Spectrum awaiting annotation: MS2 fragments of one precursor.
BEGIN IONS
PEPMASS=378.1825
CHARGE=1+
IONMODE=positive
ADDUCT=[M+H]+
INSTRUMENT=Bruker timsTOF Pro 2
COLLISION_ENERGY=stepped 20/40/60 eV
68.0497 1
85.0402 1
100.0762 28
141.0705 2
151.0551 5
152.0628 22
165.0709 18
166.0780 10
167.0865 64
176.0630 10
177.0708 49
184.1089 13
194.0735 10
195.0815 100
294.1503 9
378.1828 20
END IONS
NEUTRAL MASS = 377.1739
PRECURSOR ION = C22H24N3O3+
FRAGMENTS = 195.0815 C14H11O+, 177.0708 C14H9+, 167.0865 C13H11+
FORMULA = C22H23N3O3
RDBE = 13
GROUPS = amide, methoxy, benzene ring, pyrrolidine
SMILES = COC1CC(c2nnc(C)o2)N(C(=O)C2CC2c2ccc3ccccc3c2)C1
